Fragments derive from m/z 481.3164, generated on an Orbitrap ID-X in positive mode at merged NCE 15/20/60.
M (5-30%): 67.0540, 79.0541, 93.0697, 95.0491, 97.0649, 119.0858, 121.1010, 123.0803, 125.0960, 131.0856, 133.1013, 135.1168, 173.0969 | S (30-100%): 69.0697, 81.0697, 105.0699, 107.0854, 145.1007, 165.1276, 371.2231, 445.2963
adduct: [M+H]+
neutral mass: 480.3087
precursor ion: C27H45O7+
fragments: 165.1276 C11H17O+; 81.0697 C6H9+; 69.0697 C5H9+
diagnostic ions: 69.0697 = prenyl cation
formula: C27H44O7
rdbe: 6
class: Lipids and lipid-like molecules > Steroids and steroid derivatives > Bile acids, alcohols and derivatives
np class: Terpenoids; Steroids
groups: ketone; alcohol; steroid-type tetracycle
name: 20-HYDROXYECDYSONE
smiles: CC(C)(O)CCC(O)C(C)(O)C1CCC2(O)C3=CC(=O)C4CC(O)C(O)CC4(C)C3CCC12C
reported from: Rhaponticum carthamoides, Ajuga reptans, Rhaponticum integrifolium, among others
